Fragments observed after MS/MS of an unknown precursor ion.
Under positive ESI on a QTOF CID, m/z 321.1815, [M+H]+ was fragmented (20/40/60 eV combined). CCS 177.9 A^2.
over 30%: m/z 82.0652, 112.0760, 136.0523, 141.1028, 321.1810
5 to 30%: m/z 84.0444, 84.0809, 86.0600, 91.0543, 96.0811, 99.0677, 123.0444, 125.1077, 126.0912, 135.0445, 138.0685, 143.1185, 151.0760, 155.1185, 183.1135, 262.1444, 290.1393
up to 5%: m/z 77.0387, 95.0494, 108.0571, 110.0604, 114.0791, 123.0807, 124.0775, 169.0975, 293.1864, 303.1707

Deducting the [M+H]+ adduct from the precursor gives 321.1815 - 1.0073 = 320.1742 Da.
Exam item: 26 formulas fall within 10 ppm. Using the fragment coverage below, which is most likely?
C10H24N8O2S -0.2 ppm, 97%
C17H24N2O4 +1.9 ppm, 99%
C11H25N6O3P +5.1 ppm, 95%
C10H21FN8O3 +6.7 ppm, 97%
C12H22F2N6O2 -9.4 ppm, 91%
Preferred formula C17H24N2O4 -- +1.9 ppm, RDBE 7, strongest fragment support.
Major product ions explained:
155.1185 C8H15N2O+, loss of C9H10O3
141.1028 C7H13N2O+, loss of C10H12O3
136.0523 C8H8O2+, loss of C9H17N2O2
112.0760 C6H10NO+, loss of C11H15NO3
82.0652 C5H8N+, loss of C12H17NO4
These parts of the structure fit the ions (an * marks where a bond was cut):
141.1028 *N1CCC(C(=O)NC)CC1
136.0523 *Oc1ccc(C)cc1OC
82.0652 *C1CCN(*)CC1
Matched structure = 1-[2-(2-methoxy-4-methylphenoxy)acetyl]-N-methylpiperidine-4-carboxamide, C17H24N2O4, CNC(=O)C1CCN(C(=O)COc2ccc(C)cc2OC)CC1
